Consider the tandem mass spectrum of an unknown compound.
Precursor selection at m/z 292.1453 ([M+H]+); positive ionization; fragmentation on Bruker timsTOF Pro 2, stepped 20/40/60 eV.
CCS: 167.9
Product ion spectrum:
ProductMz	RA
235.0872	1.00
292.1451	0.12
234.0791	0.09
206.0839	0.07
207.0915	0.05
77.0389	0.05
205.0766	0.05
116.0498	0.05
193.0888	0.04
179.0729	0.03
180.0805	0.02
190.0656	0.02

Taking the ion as [M+H]+, the neutral mass is 292.1453 - 1.0073 = 291.1380 Da.
Note: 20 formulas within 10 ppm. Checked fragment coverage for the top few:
C18H17N3O +3.0 ppm, 100%
C8H15F2N9O +4.3 ppm, 95%
C10H21N5O3S +5.2 ppm, 97%
On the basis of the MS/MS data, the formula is C18H17N3O (+3.0 ppm; 12 rings and double bonds).
Given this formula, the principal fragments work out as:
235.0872 C15H11N2O+, loss of C3H7N
234.0791 C15H10N2O+, loss of C3H8N
207.0915 C14H11N2+, loss of C4H7NO
206.0839 C14H10N2+, loss of C4H8NO
205.0766 C14H9N2+, loss of C4H9NO
116.0498 C8H6N+, loss of C10H12N2O
77.0389 C6H5+, loss of C12H13N3O; phenyl
Confirmed: N#Cc1ccccc1CNc1ccccc1C(=O)NC1CC1 (C18H17N3O).
